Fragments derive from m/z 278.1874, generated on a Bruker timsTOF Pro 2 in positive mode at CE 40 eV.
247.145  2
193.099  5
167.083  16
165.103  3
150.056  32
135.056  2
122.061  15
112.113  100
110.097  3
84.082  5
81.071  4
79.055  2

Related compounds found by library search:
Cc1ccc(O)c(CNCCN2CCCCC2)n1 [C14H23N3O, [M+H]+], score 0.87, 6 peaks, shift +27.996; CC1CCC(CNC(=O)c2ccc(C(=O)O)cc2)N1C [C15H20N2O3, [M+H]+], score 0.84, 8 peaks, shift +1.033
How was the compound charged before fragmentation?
[M+H]+
Which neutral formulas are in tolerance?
C12H24FN3O3 (-0.2 ppm), C13H28NO3P (-2.0 ppm), C15H23N3O2 (+4.0 ppm), C10H24ClN7 (+7.0 ppm), C10H21F2N7 (-9.1 ppm); 9 CHNOPSFCl formulas within 10 ppm
Formula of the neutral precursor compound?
C15H23N3O2
What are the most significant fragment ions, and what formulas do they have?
167.083 C8H11N2O2+; 150.056 C8H8NO2+; 112.113 C7H14N+
Annotation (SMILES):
COc1cc(C(=O)NC2CCN(C)C(C)C2)cc(C)n1
